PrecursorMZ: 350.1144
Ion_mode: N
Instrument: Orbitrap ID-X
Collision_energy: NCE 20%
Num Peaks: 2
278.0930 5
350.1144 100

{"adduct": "[M-H]-", "formula": "C19H17N3O4", "smiles": "CCOC(=O)c1nc(NCc2ccc3c(c2)OCO3)c2ccccc2n1", "name": "ETHYL 4-{[(2H-1,3-BENZODIOXOL-5-YL)METHYL]AMINO}QUINAZOLINE-2-CARBOXYLATE"}
